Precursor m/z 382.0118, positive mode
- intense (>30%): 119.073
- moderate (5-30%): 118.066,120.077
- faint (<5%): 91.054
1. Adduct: [M+H]+
2. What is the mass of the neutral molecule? 381.0034
3. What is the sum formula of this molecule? C16H16BrNO3S
4. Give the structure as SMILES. CCOc1ccc(Br)cc1S(=O)(=O)N1CCc2ccccc21
5. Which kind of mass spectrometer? Bruker timsTOF Pro 2
6. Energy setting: 40 eV
7. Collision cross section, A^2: 171.4
